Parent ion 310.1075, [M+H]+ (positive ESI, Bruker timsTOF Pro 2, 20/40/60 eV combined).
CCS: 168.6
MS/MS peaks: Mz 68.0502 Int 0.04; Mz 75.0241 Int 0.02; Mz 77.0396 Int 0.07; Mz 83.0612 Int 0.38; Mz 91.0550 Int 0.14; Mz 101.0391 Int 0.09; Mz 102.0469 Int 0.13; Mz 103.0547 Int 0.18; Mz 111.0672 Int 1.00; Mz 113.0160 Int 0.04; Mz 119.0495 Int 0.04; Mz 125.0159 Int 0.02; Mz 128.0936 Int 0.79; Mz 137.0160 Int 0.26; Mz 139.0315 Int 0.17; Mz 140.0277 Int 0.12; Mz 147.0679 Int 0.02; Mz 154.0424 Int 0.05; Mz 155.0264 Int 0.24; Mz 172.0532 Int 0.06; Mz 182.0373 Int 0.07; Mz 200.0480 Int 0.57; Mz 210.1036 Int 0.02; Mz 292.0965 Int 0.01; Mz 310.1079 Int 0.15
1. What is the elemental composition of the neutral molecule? C13H16ClN5O2
2. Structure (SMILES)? c1cccc(CC(O)C(=O)NC(C)(C)c2nnn[nH]2)c1Cl
